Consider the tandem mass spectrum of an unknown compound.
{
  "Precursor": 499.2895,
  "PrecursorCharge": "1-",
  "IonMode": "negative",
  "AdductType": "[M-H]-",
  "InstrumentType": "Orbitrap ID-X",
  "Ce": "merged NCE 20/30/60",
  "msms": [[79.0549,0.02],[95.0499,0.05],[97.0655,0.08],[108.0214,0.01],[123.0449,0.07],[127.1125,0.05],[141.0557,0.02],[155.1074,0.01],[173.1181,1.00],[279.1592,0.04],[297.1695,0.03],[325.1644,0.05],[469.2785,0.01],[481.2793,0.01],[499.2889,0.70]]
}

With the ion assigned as [M-H]-, the free molecule has mass 499.2895 + 1.0073 = 500.2968.
Q: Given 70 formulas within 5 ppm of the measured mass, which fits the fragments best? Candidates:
C27H45FO5S -0.8 ppm, 96%
C23H36N10O3 -0.8 ppm, 98%
C25H39F3N4O3 -1.3 ppm, 98%
C22H40N6O7 +1.9 ppm, 98%
C26H44O9 -3.5 ppm, 100%
C26H44O9 was retained as the molecular formula: -3.5 ppm, RDBE 5, best fragment agreement.
Fragment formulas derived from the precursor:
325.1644 C17H25O6-, loss of C9H18O3
279.1592 C16H23O4-, loss of C10H20O5
173.1181 C9H17O3-, loss of C17H26O6
127.1125 C8H15O-, loss of C18H28O8
123.0449 C7H7O2-, loss of C19H36O7
97.0655 C6H9O-, loss of C20H34O8
95.0499 C6H7O-, loss of C20H36O8
Fragment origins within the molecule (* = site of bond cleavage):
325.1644 *C(=O)C=C(C)CC1OCC(CC2OC2C(C)C(C)O)C(O)C1O
173.1181 *OCCCCCCCCC(=O)O
Assign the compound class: Fatty acids and conjugates
Organisms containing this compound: Pseudomonas fluorescens
The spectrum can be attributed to Mupirocin, C26H44O9, CC(=CC(=O)OCCCCCCCCC(=O)O)CC1OCC(CC2OC2C(C)C(C)O)C(O)C1O.
